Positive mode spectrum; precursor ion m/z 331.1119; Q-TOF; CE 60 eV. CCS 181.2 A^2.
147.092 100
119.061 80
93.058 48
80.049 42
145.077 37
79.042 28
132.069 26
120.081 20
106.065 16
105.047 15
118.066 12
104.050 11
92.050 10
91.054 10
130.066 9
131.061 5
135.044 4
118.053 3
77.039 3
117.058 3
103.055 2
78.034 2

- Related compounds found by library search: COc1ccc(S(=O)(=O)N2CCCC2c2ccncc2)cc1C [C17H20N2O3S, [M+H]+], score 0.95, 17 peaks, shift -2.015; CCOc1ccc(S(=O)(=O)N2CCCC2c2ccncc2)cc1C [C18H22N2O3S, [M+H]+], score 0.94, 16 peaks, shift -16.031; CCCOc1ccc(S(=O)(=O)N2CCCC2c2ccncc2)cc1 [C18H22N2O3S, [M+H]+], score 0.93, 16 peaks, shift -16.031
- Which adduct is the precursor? [M+H]+
- Write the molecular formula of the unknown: C17H18N2O3S
- What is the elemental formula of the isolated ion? C17H19N2O3S+
- In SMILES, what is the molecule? O=S(=O)(c1ccc2c(c1)CCO2)N1CCCC1c1ccncc1
- Chemical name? 4-[1-(2,3-dihydro-1-benzofuran-5-sulfonyl)pyrrolidin-2-yl]pyridine
